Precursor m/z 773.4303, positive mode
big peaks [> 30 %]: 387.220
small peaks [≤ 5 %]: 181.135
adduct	[2M+H]+
formula	C21H27FN4O2
smiles	CCn1nccc1C1OCCCC1CNC(=O)NC1c2ccccc2CC1F
instrument	Bruker timsTOF Pro 2
collision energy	20 eV
ccs	272.8
